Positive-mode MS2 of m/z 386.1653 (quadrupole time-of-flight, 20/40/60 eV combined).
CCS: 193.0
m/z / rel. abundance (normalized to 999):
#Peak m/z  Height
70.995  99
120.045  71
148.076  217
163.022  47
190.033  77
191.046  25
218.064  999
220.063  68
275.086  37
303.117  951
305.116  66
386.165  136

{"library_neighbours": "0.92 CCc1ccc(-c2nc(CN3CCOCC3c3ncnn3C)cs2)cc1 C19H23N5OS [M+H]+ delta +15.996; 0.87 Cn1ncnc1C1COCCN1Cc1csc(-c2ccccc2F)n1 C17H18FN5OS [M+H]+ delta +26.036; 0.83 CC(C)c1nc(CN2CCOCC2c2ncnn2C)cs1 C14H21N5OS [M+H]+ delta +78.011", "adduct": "[M+H]+", "formula": "C19H23N5O2S", "fragments": "303.117 C16H19N2O2S+; 218.064 C12H12NOS+; 190.033 C10H8NOS+", "groups": "tertiary amine, benzene ring, morpholine, thiazole", "smiles": "CCOc1ccc(-c2nc(CN3CCOCC3c3ncnn3C)cs2)cc1"}
